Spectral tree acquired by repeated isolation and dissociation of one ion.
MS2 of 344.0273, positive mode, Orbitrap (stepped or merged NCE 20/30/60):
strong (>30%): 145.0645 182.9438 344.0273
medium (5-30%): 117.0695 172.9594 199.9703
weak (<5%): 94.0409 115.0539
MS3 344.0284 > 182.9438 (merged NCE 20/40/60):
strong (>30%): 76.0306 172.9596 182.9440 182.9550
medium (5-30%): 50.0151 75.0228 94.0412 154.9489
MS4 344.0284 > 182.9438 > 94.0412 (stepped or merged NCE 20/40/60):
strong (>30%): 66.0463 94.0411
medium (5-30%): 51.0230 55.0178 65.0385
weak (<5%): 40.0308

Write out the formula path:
C17H15BrNO2+ -(C10H11NO)-> C7H4BrO+
{"adduct": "[M+H-H2O]+", "formula": "C17H16BrNO3", "smiles": "O=C(NCC1(O)CCOc2ccccc21)c1cccc(Br)c1"}
